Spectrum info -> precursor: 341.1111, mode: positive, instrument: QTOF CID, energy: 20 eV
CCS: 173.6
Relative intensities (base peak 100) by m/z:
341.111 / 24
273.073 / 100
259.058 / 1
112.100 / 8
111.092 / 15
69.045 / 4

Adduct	[M+H]+
Candidate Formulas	C11H18F6N2OS (-1.7 ppm), C14H20N4O2S2 (+3.1 ppm), C12H17N6O4P (-3.1 ppm), C18H22ClFOS (-7.6 ppm); 88 CHNOPSFCl formulas within 10 ppm
Formula	C14H20N4O2S2
Groups	tertiary amine, sulfonamide, piperazine, thiophene, imidazole
Smiles	N1(CC)CCN(S(=O)(=O)c2ccc(C)s2)CC1c1ncc[nH]1
